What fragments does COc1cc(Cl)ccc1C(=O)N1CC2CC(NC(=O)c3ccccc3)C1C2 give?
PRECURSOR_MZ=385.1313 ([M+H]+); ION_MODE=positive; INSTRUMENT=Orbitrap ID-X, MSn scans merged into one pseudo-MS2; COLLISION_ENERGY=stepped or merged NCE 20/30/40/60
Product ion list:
63.023;22
75.023;18
77.038;6
79.054;3
81.033;4
95.049;3
97.992;7
105.033;6
110.999;5
113.015;3
125.987;38
129.010;10
139.006;17
153.981;4
169.005;100
186.032;5
198.031;5
243.113;7
264.078;14
385.131;20
